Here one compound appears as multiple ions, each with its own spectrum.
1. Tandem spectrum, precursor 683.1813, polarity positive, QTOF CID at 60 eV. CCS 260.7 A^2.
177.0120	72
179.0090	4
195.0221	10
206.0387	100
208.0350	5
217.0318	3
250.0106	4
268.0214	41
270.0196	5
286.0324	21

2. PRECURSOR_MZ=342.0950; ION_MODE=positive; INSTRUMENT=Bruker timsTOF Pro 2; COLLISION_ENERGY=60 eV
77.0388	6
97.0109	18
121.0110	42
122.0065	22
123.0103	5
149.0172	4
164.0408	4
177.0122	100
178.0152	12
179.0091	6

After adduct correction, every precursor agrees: 341.0870 from 683.1813 as [2M+H]+, 341.0877 from 342.0950 as [M+H]+.
FORMULA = C14H19N3O3S2
FRAGMENTS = from the [M+H]+ precursor, 177.0122 C8H5N2OS+; 149.0172 C7H5N2S+
SMILES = CC(C)(C)S(=O)(=O)CCNC(=O)c1cc(-c2cccs2)n[nH]1
